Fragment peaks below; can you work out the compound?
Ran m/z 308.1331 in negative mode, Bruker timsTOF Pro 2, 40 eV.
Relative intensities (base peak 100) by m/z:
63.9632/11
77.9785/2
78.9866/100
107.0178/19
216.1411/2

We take [M-H]-, so the intact neutral weighs 308.1331 + 1.0073 = 309.1404 Da.
Mass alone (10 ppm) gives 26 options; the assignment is C16H23NO3S, error +1.7 ppm, RDBE 6.
Subformula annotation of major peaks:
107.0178 C3H7O2S-, loss of C13H15NO
78.9866 CH3O2S-, loss of C15H19NO
63.9632 O2S-, loss of C16H22NO
Verdict: CCS(=O)(=O)CC(=O)NC(c1ccccc1)C1CCCC1 (formula C16H23NO3S).
